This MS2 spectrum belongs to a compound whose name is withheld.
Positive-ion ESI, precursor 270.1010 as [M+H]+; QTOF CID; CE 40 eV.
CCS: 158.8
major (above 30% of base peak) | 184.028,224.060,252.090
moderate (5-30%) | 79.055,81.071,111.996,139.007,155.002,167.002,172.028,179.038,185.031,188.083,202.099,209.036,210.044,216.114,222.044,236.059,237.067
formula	C12H16ClN3O2
groups	amide, alcohol, pyridine, pyrrolidine, aryl chloride
smiles	CC(O)C1CCCN1c1ncc(C(N)=O)cc1Cl
